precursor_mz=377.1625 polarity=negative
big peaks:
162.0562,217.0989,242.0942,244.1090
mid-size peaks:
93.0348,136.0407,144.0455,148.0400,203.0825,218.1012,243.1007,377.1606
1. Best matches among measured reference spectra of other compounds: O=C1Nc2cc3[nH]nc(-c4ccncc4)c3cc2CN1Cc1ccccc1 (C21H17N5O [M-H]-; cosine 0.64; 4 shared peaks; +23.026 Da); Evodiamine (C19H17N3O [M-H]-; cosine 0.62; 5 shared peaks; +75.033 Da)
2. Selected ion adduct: [M-H]-
3. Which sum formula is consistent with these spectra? C21H22N4O3
4. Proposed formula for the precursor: C21H21N4O3-
5. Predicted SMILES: Cc1ccccc1-c1nnc(CN2CCN(C(=O)c3cccc(O)c3)CC2)o1
6. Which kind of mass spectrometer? Bruker timsTOF Pro 2
7. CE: 40 eV
8. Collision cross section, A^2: 192.3
